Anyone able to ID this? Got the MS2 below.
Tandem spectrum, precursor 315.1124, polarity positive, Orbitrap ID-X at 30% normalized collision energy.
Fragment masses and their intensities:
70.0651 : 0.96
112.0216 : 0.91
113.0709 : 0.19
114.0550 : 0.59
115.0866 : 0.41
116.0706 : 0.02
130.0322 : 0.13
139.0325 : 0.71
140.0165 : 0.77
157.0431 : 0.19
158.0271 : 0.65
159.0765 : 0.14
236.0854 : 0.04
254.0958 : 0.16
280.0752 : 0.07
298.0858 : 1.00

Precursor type [M+H]+; M(neutral) = 315.1124 - 1.0073 = 314.1051 Da.
Considering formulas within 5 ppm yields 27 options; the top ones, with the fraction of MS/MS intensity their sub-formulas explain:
C12H18N4O4S +0.8 ppm, 100%
C10H20F2N4OS2 +1.5 ppm, 58%
C9H19FN4O5S -2.9 ppm, 61%
C10H23N2O5PS -4.5 ppm, 61%
The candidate C12H18N4O4S wins on explained fragment intensity; error +0.8 ppm, RDBE 6.
What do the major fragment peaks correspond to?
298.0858 C12H16N3O4S+, loss of ammonia (H3N)
140.0165 C6H6NOS+, loss of C6H13N3O3
139.0325 C6H7N2S+, loss of C6H12N2O4
115.0866 C5H11N2O+, loss of C7H8N2O3S
114.0550 C5H8NO2+, loss of C7H11N3O2S
112.0216 C5H6NS+, loss of C7H13N3O4
70.0651 C4H8N+, loss of C8H11N3O4S
Formula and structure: C12H18N4O4S; Cc1nc(CC(=O)NC(CCCNC(N)=O)C(=O)O)cs1
